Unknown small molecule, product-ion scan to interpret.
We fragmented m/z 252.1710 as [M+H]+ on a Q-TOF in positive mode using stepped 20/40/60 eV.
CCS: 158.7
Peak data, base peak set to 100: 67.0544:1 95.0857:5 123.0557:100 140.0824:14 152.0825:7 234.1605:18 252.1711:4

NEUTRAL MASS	251.1634
PRECURSOR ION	C13H22N3O2+
FRAGMENTS	234.1605 C13H20N3O+; 152.0825 C7H10N3O+; 140.0824 C6H10N3O+; 123.0557 C6H7N2O+; 95.0857 C7H11+
NEUTRAL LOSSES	H2O (water) to 234.1605
FORMULA	C13H21N3O2
RDBE	5
GROUPS	amide, alcohol, pyrazole
SMILES	Cc1cc(C(=O)NCC2CCCCC2O)nn1C
